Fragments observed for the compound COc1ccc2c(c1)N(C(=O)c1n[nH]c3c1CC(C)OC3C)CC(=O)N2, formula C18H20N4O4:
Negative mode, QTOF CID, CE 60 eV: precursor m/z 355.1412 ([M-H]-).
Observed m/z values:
278.083 2
175.052 2
162.043 36
161.035 100
160.028 50
159.021 7
147.056 2
147.020 62
134.025 44
133.040 16
132.033 26
119.026 37
118.029 11
107.062 9
106.031 4
105.046 4
91.019 5
64.007 4
Collision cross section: 184.8
